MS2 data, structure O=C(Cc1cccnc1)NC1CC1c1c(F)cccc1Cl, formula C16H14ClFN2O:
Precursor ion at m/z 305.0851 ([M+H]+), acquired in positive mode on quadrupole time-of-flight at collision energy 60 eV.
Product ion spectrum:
strong (>30%): 92.0503 93.0582
medium (5-30%): 120.0449 [C7H6NO+] 133.0456 [C9H6F+] 134.0535 [C9H7F+]
weak (<5%): 78.0348 119.0617 143.0065 [C7H5ClF+]
CCS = 175.6
